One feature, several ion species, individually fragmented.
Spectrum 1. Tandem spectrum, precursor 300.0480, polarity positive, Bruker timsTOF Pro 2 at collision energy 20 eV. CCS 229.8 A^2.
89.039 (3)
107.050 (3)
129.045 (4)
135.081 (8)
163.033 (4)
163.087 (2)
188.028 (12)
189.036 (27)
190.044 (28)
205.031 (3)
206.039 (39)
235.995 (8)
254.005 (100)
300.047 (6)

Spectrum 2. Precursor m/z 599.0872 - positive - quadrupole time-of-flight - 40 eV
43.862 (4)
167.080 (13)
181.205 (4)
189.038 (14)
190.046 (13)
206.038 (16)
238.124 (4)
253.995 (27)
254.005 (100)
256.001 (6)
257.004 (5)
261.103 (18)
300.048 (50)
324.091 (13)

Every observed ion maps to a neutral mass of 299.0407 from 300.0480 as [M+H]+, 299.0400 from 599.0872 as [2M+H]+.
Based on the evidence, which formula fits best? C11H13N3O3S2
Formula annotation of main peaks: from the [M+H]+ precursor, 254.005 C9H8N3O2S2+, 235.995 C9H6N3OS2+, 135.081 C9H11O+
Structure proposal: n1csc(NS(=O)(=O)c2cccc(COCC)c2)n1
